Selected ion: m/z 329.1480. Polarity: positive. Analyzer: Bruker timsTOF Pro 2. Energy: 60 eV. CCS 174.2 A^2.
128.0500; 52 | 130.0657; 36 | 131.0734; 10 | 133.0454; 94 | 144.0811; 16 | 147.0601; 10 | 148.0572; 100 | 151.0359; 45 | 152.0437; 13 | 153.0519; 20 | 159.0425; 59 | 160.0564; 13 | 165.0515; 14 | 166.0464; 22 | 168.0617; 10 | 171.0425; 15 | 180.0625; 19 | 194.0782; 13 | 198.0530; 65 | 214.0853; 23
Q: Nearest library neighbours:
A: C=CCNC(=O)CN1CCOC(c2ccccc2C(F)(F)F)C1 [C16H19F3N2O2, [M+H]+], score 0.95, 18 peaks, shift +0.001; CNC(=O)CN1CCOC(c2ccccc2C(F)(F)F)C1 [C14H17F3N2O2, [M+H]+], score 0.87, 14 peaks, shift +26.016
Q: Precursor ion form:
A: [M+H]+
Q: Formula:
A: C16H19F3N2O2
Q: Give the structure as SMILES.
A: O=C(CN1CCOC(c2ccccc2C(F)(F)F)C1)NC1CC1
